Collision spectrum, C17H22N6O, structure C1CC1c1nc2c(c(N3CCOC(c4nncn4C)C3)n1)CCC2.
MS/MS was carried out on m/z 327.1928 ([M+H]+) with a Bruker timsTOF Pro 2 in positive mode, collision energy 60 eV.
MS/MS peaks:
Peak	mz	Int.	ion
1	94.0652	29
2	108.0571	40	C5H6N3+
3	121.0764	63	C7H9N2+
4	159.0921	100	C10H11N2+
5	173.0986	39
6	174.1060	28
7	188.1187	87	C11H14N3+
8	200.1180	22	C12H14N3+
9	202.1341	65	C12H16N3+
10	216.1144	23	C12H14N3O+
11	244.1441	31	C14H18N3O+
Ion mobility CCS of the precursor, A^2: 174.1
